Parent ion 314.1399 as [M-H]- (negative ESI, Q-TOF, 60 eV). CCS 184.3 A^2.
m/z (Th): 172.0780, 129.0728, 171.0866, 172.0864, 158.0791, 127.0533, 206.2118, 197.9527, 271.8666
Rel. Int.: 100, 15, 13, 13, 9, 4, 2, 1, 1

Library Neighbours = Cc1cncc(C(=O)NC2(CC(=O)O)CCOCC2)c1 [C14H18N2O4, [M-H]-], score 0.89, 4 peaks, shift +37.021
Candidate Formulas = C18H21NO4 (+0.4 ppm), C19H17N5 (-3.9 ppm), C12H26ClNO6 (+7.3 ppm), C10H22FN3O7 (+9.5 ppm); 35 CHNOPSFCl formulas within 10 ppm
Formula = C18H21NO4
Smiles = O=C(O)CC1(NC(=O)C2C3Cc4ccccc4C32)CCOCC1
Name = 2-(4-{1H,1aH,6H,6aH-cyclopropa[a]indene-1-amido}oxan-4-yl)acetic acid
